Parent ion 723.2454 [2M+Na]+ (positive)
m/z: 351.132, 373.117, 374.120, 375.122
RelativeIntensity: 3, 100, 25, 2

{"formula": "C17H19FN2O5", "instrument": "Bruker timsTOF Pro 2", "collision_energy": "20/40/60 eV combined", "ccs": "262.3"}
